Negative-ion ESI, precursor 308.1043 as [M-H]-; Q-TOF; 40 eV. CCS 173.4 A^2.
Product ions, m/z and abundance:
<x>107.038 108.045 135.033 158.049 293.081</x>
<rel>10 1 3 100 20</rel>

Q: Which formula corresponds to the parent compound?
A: C17H15N3O3
Q: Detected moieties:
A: amide; methoxy; benzene ring; pyridine
Q: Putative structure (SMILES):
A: COc1ccc(NC(=O)c2ccc(C)[nH]c2=O)c2cccnc12
